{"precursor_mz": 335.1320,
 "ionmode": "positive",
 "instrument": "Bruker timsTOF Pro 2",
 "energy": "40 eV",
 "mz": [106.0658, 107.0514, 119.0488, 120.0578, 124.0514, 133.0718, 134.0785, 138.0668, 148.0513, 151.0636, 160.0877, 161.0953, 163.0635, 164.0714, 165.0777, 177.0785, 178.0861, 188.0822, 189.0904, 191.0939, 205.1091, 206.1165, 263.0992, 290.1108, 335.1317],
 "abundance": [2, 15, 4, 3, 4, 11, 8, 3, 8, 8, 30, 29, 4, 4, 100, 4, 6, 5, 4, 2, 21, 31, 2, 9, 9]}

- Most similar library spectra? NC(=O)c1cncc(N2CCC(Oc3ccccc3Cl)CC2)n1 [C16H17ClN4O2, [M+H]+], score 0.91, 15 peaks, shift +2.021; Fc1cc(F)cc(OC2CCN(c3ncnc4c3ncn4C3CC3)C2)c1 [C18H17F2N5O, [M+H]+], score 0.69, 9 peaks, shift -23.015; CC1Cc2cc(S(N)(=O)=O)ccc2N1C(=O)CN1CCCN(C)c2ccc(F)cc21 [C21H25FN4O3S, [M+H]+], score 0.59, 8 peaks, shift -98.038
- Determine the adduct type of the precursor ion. [M+H]+
- Theoretical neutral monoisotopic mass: 334.1241
- Formula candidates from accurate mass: C16H16F2N4O2 (+1.8 ppm), C11H17ClF2N8 (+4.3 ppm), C16H25ClFO2P (-5.2 ppm), C19H23FS2 (+6.6 ppm); 68 CHNOPSFCl formulas within 10 ppm
- Best-fit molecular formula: C16H16F2N4O2
- State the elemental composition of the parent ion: C16H17F2N4O2+
- Major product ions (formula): 290.1108 C15H14F2N3O+, 165.0777 C7H9N4O+, 161.0953 C11H13O+
- Losses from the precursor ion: CH3NO (formamide (or NH3 + CO)) to 290.1108
- SMILES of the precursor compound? NC(=O)c1cncc(N2CCC(Oc3ccc(F)cc3F)CC2)n1
